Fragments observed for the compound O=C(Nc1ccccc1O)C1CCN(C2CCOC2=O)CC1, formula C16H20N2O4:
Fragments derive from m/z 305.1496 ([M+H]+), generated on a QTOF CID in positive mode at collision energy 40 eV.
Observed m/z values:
m/z 196.098   100 = C10H14NO3+, 178.087   33 = C10H12NO2+, 168.103   44 = C9H14NO2+, 168.067   23 = C8H10NO3+, 150.056   19 = C8H8NO2+, 140.071   54 = C7H10NO2+, 114.055   97 = C5H8NO2+, 93.058   55 = C6H7N+
